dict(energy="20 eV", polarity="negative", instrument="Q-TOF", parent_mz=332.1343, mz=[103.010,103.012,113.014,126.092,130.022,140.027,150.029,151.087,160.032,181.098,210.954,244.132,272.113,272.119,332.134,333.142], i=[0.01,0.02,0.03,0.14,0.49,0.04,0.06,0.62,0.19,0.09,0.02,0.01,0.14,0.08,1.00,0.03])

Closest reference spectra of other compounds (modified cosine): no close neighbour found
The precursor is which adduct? [M-H]-
Formula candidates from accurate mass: C13H18F3N5O2 (+1.0 ppm), C15H27NO3S2 (-5.0 ppm), C15H19N5O4 (-6.4 ppm), C15H25ClFN3S (-7.8 ppm); 47 CHNOPSFCl formulas within 10 ppm
Deduce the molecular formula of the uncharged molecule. C13H18F3N5O2
What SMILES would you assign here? CN1CCCCC(C(=O)NCC(n2cncn2)C(F)(F)F)C1=O
